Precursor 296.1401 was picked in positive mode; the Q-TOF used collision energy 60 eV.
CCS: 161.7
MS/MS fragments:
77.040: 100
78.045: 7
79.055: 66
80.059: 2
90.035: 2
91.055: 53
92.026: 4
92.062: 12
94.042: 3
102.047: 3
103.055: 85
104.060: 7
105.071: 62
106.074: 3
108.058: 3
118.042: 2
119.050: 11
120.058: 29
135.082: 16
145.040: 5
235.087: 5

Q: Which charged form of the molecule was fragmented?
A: [M+H]+
Q: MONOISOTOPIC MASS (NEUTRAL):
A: 295.1321
Q: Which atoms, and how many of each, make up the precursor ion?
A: C17H18N3O2+
Q: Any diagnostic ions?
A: 91.055 = benzyl/tropylium; 77.040 = phenyl
Q: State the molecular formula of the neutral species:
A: C17H17N3O2
Q: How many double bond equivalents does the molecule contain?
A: 11
Q: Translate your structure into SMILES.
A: COc1ccc(CCNc2nc3ccccc3c(=O)[nH]2)cc1
Q: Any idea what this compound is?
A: 2-{[2-(4-methoxyphenyl)ethyl]amino}-3,4-dihydroquinazolin-4-one
